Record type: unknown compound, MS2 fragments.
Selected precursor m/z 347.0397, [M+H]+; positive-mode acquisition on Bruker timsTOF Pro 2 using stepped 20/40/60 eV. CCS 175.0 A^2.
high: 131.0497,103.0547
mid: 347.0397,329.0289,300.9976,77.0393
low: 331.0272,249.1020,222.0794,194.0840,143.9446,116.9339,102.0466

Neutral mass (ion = [M+H]+): 347.0397 - 1.0073 = 346.0324 Da.
Allowing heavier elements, C16H15BrN2O2 fits at +2.1 ppm (RDBE 10).
The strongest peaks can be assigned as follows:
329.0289 C16H14BrN2O+, loss of water (H2O)
300.9976 C14H10BrN2O+, loss of C2H6O
222.0794 C14H10N2O+, loss of C2H6BrO
131.0497 C9H7O+, loss of C7H9BrN2O
103.0547 C8H7+, loss of C8H9BrN2O2
77.0393 C6H5+, loss of C10H11BrN2O2; phenyl
Name: N-(5-bromo-1-ethyl-4-oxo-1,4-dihydropyridin-3-yl)-4-ethenylbenzamide; Formula: C16H15BrN2O2; SMILES: C=Cc1ccc(C(=O)Nc2cn(CC)cc(Br)c2=O)cc1
